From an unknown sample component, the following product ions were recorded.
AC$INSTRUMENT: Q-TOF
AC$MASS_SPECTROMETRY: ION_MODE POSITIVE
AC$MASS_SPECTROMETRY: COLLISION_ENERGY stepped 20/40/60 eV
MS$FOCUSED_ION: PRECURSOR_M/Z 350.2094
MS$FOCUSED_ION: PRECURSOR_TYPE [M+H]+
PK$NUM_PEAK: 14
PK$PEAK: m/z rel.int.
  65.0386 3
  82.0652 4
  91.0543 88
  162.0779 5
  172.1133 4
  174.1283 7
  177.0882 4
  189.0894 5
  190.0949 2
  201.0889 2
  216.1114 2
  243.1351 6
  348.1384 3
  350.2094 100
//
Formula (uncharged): C19H23N7
Proposed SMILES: C(c1ccccc1)N1CCC(CNc2ncnc(-n3cccn3)c2N)C1
